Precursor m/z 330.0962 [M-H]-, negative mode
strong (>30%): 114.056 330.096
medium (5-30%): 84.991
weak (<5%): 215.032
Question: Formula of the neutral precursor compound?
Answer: C15H16F3NO4
Question: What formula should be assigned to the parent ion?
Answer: C15H15F3NO4-
Question: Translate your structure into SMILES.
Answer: O=C(O)C1CCCN1C(=O)CCc1ccccc1OC(F)(F)F
Question: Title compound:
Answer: (2R)-1-{3-[2-(trifluoromethoxy)phenyl]propanoyl}pyrrolidine-2-carboxylic acid
Question: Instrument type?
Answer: Bruker timsTOF Pro 2
Question: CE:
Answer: 20/40/60 eV combined
Question: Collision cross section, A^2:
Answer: 172.5
